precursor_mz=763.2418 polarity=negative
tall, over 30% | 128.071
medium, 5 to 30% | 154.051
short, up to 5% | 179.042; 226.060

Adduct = [2M-H]-
Neutral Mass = 382.1253
Formula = C17H17F3N4O3
Smiles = O=C(Nc1cnn(-c2ccccc2)c1C(F)(F)F)NC1CCC(C(=O)O)C1
Instrument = Bruker timsTOF Pro 2
Collision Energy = 60 eV
Ccs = 272.4
